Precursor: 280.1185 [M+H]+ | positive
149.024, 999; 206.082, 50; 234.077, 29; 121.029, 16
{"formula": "C14H17NO5", "smiles": "CCOC(=O)C(C)(C)NC(=O)c1ccc2c(c1)OCO2", "instrument": "Bruker timsTOF Pro 2", "collision_energy": "20 eV"}
